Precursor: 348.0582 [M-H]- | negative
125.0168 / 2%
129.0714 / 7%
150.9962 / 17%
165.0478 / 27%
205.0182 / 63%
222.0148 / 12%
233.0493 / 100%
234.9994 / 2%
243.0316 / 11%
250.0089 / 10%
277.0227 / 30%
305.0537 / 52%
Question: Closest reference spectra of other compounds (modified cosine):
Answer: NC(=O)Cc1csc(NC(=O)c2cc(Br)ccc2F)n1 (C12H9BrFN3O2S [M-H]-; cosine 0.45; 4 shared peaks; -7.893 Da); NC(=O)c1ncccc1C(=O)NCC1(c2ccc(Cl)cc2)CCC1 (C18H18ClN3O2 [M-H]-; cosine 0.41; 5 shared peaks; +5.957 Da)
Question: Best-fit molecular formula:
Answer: C16H16ClN3O2S
Question: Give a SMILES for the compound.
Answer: NC(=O)Cc1csc(NC(=O)C2(c3ccc(Cl)cc3)CCC2)n1
Question: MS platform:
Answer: Bruker timsTOF Pro 2
Question: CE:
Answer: 40 eV
Question: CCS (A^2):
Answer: 186.0
